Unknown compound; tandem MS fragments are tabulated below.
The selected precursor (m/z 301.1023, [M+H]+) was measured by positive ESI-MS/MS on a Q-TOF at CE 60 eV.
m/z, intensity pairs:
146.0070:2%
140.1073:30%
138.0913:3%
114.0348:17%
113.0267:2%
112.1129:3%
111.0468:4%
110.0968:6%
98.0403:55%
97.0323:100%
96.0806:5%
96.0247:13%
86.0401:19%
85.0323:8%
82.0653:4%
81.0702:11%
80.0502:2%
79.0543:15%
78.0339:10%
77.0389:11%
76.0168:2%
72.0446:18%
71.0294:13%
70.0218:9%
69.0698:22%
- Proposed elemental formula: C13H17FN2O3S
- Which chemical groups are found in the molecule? sulfonamide; pyridine; morpholine; aryl fluoride
- SMILES: O=S(=O)(c1cncc(F)c1)N1CCOC2CCCCC21
